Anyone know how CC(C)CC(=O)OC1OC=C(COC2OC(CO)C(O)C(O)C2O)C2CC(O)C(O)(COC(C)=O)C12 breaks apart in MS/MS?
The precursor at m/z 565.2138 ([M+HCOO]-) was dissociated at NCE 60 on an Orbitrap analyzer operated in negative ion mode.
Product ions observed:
44.9979 128 CHO2-
59.0135 999 C2H3O2-
71.0135 299 C3H3O2-
85.0292 63 C4H5O2-
89.0241 184 C3H5O3-
95.0137 25 C5H3O2-
101.0241 111 C4H5O3-
101.0605 137 C5H9O2-
113.0242 76 C5H5O3-
119.0347 45 C4H7O4-
241.0497 119
